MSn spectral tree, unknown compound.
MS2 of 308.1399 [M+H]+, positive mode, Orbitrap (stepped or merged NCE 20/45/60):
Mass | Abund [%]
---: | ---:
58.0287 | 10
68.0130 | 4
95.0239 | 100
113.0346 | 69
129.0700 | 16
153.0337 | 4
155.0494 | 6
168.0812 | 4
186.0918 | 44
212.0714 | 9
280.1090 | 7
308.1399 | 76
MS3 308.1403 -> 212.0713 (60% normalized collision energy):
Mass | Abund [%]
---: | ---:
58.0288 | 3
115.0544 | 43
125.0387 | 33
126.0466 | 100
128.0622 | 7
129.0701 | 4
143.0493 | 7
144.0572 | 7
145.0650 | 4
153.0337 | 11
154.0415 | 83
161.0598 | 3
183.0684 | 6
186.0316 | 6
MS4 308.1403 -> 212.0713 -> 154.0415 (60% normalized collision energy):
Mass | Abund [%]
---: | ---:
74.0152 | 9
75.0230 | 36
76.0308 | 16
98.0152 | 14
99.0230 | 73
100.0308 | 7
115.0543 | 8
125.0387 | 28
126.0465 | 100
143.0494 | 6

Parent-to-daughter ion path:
C18H18N3O2+ -(C5H8N2)-> C13H10NO2+ -(C2H4NO)-> C11H6O+
1. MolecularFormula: C18H17N3O2
2. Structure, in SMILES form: O=C(NC)c1ccc2cc(C3(O)CCn4cncc43)ccc2c1
3. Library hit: Orteronel
